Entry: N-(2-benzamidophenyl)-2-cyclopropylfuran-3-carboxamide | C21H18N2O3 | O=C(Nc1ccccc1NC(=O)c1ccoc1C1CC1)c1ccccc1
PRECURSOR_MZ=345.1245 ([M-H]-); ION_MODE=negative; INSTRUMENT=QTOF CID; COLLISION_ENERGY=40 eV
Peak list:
ABUNDANT:
193.077; 211.088; 237.067; 107.051
LESS ABUNDANT:
133.042; 79.019; 345.123
LOW ABUNDANCE:
121.029; 77.040; 223.088; 267.078; 132.032
Collision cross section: 185.6
